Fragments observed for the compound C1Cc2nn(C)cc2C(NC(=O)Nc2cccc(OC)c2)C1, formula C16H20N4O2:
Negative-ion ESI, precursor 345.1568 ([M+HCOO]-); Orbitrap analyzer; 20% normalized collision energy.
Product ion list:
44.9977|100
61.9878|3
122.0606|29 = C7H8NO-
299.1514|21 = C16H19N4O2-
